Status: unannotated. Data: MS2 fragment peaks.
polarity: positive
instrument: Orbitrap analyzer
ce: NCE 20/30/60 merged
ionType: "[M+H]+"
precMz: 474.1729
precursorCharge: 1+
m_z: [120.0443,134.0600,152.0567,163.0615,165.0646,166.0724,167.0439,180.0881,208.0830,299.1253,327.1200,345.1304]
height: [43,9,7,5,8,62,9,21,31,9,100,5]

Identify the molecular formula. C20H23N7O7
Any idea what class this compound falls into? Pterins and derivatives
Proposed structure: Nc1nc(=O)c2c([nH]1)NCC(CNc1ccc(C(=O)NC(CCC(=O)O)C(=O)O)cc1)N2C=O
Structure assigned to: Calcium levofolinate
Which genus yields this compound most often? Homo
